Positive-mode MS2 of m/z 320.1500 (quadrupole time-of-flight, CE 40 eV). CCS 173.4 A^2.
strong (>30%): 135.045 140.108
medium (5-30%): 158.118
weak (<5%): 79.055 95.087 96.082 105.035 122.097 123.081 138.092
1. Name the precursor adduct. [M+H]+
2. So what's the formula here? C17H21NO5
3. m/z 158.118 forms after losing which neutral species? C9H6O3
4. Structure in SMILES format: O=C(O)CCC1CCCCN1C(=O)Cc1ccc2c(c1)OCO2
